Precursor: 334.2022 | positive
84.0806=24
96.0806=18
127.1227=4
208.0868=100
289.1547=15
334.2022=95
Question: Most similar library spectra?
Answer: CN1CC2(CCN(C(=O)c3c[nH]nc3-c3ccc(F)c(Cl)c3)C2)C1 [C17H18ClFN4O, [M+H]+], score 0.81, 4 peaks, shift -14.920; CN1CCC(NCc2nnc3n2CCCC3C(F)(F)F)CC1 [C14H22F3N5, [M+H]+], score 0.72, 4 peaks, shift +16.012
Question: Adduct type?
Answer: [M+H]+
Question: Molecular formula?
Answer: C20H23N5
Question: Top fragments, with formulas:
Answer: 208.0868 C13H10N3+; 127.1227 C7H15N2+; 96.0806 C6H10N+; 84.0806 C5H10N+
Question: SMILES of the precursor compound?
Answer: CN1CCC(CN(C)c2nc(-c3cccnc3)nc3ccccc23)C1
Question: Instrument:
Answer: Orbitrap ID-X
Question: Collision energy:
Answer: NCE 15
